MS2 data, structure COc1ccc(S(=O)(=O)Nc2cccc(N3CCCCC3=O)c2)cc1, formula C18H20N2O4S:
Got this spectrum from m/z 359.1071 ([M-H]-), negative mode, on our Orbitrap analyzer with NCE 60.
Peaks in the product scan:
strong (>30%): 181.052 280.121 157.052 [C10H7NO-]
medium (5-30%): 279.113 108.021 65.014 131.037 [C8H5NO-] 189.102 [C11H13N2O-]
weak (<5%): 199.076 253.110 195.055 359.106 [C18H19N2O4S-] 182.060 240.102 262.110 196.063
